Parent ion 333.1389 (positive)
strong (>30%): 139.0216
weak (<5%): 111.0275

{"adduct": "[M+H]+", "formula": "C16H20N4O2S", "fragments": "139.0216 C7H7OS+", "smiles": "COc1ccnc(N2CCN(C(=O)c3cc(C)c(C)s3)CC2)n1", "instrument": "Bruker timsTOF Pro 2", "collision_energy": "40 eV", "ccs": "267.3"}
